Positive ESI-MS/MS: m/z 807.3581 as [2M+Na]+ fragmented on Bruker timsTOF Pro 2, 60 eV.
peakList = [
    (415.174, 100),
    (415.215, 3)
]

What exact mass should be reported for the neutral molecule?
392.1848
What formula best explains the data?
C22H24N4O3
Which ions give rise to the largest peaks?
415.174 C22H24N4NaO3+
Calc. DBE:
13
